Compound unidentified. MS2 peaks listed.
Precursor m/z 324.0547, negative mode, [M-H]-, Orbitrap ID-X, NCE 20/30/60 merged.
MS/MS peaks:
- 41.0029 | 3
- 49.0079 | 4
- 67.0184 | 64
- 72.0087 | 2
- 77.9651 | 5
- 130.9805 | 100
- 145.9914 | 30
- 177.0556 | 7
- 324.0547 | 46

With [M-H]- as the ion type, we get M = 324.0547 + 1.0073 = 325.0620.
Note: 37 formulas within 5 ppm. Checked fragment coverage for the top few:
C14H15NO6S -0.1 ppm, 100%
C12H17F2NO3S2 +0.6 ppm, 100%
C9H16ClN5O4S +2.5 ppm, 100%
C11H16FNO7S -3.6 ppm, 100%
C9H15F4NO5S +3.9 ppm, 98%
Tied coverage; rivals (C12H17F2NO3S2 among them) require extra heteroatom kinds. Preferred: C14H15NO6S, -0.1 ppm, RDBE 8.
Interpreting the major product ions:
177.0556 C10H9O3-, loss of C4H5NO3S
145.9914 C4H4NO3S-, loss of C10H10O3
130.9805 C4H3O3S-, loss of C10H11NO3
77.9651 NO2S-, loss of C14H14O4
67.0184 C4H3O-, loss of C10H11NO5S
49.0079 C4H-, loss of C10H13NO6S
41.0029 C2HO-, loss of C12H13NO5S
Proposed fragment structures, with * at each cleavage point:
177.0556 *C(Cc1cccc(OC)c1)C(=O)O
145.9914 *NS(=O)(=O)c1ccoc1
130.9805 *S(=O)(=O)c1ccoc1
77.9651 *NS(*)(=O)=O
Output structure COc1cccc(CC(NS(=O)(=O)c2ccoc2)C(=O)O)c1, formula C14H15NO6S.
